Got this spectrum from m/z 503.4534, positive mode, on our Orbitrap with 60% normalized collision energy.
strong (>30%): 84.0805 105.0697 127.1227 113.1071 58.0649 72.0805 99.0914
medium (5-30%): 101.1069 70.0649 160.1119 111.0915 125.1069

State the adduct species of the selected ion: [M+H]+
Formula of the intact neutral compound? C28H54N8
Which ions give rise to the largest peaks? 105.0697 C8H9+
Annotated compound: Plerixafor
Resolved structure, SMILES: c1cc(CN2CCCNCCNCCCNCC2)ccc1CN1CCCNCCNCCCNCC1
